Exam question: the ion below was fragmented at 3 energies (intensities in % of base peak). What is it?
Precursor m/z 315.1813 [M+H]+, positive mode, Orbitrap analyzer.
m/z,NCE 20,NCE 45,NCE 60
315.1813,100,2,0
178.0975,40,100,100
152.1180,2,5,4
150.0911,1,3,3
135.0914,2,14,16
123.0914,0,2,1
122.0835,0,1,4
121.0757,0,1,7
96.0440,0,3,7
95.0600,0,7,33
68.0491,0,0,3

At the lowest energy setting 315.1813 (C17H23N4O2+) is the base peak; at the highest, 178.0975 (C9H12N3O+) is.
FORMULA: C17H22N4O2
SMILES: CCOc1ccc(NC(=O)N2CC(Cn3cc(C)cn3)C2)cc1
